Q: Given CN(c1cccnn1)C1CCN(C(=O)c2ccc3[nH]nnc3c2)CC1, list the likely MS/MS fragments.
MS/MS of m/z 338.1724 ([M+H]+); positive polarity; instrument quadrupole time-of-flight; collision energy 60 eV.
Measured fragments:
146.036|52, 118.030|100, 110.072|16, 90.035|88, 84.082|2, 81.046|2
Collision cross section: 178.1
